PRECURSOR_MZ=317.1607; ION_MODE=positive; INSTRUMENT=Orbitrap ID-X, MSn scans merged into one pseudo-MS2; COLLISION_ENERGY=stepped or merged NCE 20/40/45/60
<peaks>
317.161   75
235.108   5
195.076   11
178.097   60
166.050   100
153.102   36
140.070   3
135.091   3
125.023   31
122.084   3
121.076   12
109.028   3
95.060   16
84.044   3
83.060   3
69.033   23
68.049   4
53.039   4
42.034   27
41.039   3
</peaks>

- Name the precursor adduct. [M+H]+
- Formulas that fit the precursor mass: C16H20N4O3 (-0.4 ppm), C8H22ClFN8O2 (-1.3 ppm), C13H21FN4O4 (-4.0 ppm), C9H17FN10O2 (+4.5 ppm); 19 CHNOPSFCl formulas within 5 ppm
- Which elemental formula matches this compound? C16H20N4O3
- What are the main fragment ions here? 195.076 C9H11N2O3+; 178.097 C9H12N3O+; 166.050 C8H8NO3+; 153.102 C8H13N2O+; 121.076 C7H9N2+; 95.060 C5H7N2+; 69.033 C4H5O+; 42.034 C2H4N+
- Please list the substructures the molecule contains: amide; methoxy; pyridine; pyrazole
- Predicted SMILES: COc1cc(=O)n(C)cc1C(=O)N1CC(Cn2cc(C)cn2)C1
